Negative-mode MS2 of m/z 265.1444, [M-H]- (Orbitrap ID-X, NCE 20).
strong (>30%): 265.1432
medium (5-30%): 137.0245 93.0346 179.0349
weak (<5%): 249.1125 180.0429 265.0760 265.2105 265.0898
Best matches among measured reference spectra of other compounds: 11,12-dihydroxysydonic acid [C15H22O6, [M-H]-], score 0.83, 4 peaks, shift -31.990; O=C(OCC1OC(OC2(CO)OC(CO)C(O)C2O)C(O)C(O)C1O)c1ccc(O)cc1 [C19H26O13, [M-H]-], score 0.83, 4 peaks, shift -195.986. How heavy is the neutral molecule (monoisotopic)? 266.1518. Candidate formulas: C13H24F2OS (+0.3 ppm), C15H22O4 (-0.5 ppm), C10H23ClN4O2 (+2.7 ppm), C9H23N4O3P (+3.4 ppm); 7 CHNOPSFCl formulas within 5 ppm. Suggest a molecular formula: C15H22O4. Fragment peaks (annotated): 179.0349 C9H7O4-; 137.0245 C7H5O3-; 93.0346 C6H5O-. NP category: Terpenoids / Sesquiterpenoids / Bisabolane sesquiterpenoids. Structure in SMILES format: CC(C)CCCC(C)(O)c1ccc(C(=O)O)cc1O. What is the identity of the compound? S-Sydonic acid. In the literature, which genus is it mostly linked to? Aspergillus.
